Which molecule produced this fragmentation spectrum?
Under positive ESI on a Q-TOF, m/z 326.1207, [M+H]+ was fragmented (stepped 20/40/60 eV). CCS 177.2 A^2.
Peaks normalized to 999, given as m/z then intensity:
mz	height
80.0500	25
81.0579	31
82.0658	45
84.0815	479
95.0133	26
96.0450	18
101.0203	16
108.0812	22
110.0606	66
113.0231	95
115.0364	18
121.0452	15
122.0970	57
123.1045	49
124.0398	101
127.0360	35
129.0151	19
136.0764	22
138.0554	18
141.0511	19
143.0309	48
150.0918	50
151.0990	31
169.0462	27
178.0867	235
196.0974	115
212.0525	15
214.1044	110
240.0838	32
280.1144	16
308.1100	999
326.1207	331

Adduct [M+H]+ -> M = 326.1207 - 1.0073 = 325.1134 Da
formula_candidates=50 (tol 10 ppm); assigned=C16H17F2NO4; error=+2.6 ppm; rdbe=8
Interpretation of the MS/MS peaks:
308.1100 C16H16F2NO3+, loss of water (H2O)
214.1044 C11H14F2NO+, loss of C5H4O3
196.0974 C10H14NO3+, loss of C6H4F2O
178.0867 C10H12NO2+, loss of C6H6F2O2
84.0815 C5H10N+, loss of C11H8F2O4; tetrahydropyridinium (piperidine type)
These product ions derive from O=C(O)C1CC1C(=O)N1CCC(Oc2ccc(F)cc2F)CC1, molecular formula C16H17F2NO4.
